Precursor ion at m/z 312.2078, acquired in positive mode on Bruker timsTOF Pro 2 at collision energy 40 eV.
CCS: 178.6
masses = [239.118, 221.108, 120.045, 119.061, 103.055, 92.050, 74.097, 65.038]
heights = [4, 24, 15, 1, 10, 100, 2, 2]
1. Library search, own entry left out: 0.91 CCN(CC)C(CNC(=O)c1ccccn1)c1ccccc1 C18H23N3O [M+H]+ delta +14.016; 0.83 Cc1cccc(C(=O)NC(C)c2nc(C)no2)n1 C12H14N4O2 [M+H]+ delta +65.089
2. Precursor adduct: [M+H]+
3. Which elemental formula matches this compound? C19H25N3O
4. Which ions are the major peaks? 239.118 C15H15N2O+, 221.108 C15H13N2+, 120.045 C7H6NO+, 103.055 C8H7+, 92.050 C6H6N+
5. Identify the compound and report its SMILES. Cc1cccc(C(=O)NCC(c2ccccc2)N(CC)CC)n1
